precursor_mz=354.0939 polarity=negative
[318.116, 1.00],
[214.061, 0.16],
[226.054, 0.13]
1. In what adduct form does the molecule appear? [M+Cl]-
2. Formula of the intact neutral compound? C17H21NO3S
3. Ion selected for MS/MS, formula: C17H21ClNO3S-
4. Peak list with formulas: 318.116 C17H20NO3S-; 226.054 C10H12NO3S-
5. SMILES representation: Cc1cccc(CS(=O)(=O)NCC(O)Cc2ccccc2)c1
6. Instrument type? Orbitrap ID-X
7. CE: NCE 20%
